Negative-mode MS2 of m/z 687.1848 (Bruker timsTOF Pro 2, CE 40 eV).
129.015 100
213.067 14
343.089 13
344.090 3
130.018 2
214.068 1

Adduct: [2M-H]-
Formula: C18H14F2N2O3
Fragments: 213.067 C12H9N2O2-
Smiles: O=C(NCCOc1ccc(F)c(F)c1)c1cc2ccccc2c(=O)[nH]1
